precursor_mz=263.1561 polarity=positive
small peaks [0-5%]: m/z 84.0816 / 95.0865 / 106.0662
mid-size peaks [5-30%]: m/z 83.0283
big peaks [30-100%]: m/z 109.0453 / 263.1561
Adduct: [M+H-CH3OH]+
Formula: C16H23FN2O2
Diagnostic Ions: 109.0453 = fluorobenzyl
Smiles: C1(CCOC)(CNC(=O)NCc2ccc(F)cc2)CCC1
Instrument: Bruker timsTOF Pro 2
Collision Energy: stepped 20/40/60 eV
Ccs: 159.9
